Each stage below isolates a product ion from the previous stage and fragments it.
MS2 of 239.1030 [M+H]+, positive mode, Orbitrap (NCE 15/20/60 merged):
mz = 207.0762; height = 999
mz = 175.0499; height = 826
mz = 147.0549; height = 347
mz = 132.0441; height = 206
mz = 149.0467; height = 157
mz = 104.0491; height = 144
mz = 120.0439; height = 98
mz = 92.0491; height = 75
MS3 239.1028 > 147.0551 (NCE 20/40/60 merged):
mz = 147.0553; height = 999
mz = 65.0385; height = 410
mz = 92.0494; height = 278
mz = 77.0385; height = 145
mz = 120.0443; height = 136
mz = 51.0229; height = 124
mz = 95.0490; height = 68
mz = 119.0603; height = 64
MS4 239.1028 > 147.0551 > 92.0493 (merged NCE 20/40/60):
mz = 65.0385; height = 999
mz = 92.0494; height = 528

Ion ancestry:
C11H15N2O4+ -(C3H8O3)-> C8H7N2O+ -(C2HNO)-> C6H6N+
{"formula": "C11H14N2O4", "smiles": "COC(=O)Nc1ccc(C)c(NC(=O)OC)c1", "name": "Obtucarbamate A"}
